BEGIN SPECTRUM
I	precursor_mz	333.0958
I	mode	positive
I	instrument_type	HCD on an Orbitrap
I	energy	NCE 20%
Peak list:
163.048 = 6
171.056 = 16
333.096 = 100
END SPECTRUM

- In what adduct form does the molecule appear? [M+H]+
- Best-fit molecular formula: C16H11F3N4O
- Major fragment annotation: 171.056 C10H7N2O+; 163.048 C6H6F3N2+
- Can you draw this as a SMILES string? Cc1nc(C(=O)Nc2cccc3ncccc23)cc(C(F)(F)F)n1
